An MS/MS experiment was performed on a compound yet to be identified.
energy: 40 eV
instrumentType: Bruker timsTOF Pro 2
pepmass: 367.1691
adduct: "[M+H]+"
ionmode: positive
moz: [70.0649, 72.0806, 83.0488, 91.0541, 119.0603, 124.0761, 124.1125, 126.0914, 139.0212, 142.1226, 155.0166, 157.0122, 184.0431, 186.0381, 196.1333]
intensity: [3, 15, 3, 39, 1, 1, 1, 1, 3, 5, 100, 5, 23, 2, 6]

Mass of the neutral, [M+H]+ basis: 367.1691 - 1.0073 = 366.1618 Da
10 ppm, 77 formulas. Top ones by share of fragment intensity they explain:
C18H26N2O4S +1.4 ppm, 100%
C15H27FN2O5S -1.8 ppm, 99%
C12H27N6O3PS +4.2 ppm, 97%
C16H23FN6OS -5.4 ppm, 100%
Tie-break: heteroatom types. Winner C18H26N2O4S (+1.4 ppm, RDBE 7); runner-up C16H23FN6OS needs more element kinds.
Key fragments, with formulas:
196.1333 C11H18NO2+, loss of C7H9NO2S
184.0431 C8H10NO2S+, loss of C10H17NO2
155.0166 C7H7O2S+, loss of C11H20N2O2
142.1226 C8H16NO+, loss of C10H11NO3S
139.0212 C7H7OS+, loss of C11H20N2O3
91.0541 C7H7+, loss of C11H20N2O4S
72.0806 C4H10N+, loss of C14H17NO4S
Substructure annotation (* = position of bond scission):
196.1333 *CCC(=O)N(CC1CCOC1)C1CC1
184.0431 *CNS(=O)(=O)c1ccc(C)cc1
155.0166 *S(=O)(=O)c1ccc(C)cc1
142.1226 *N(CC1CCOC1)C1CC1
Spectrum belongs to N-cyclopropyl-3-(4-methylbenzenesulfonamido)-N-[(oxolan-3-yl)methyl]propanamide (C18H26N2O4S); structure given as Cc1ccc(S(=O)(=O)NCCC(=O)N(CC2CCOC2)C2CC2)cc1.
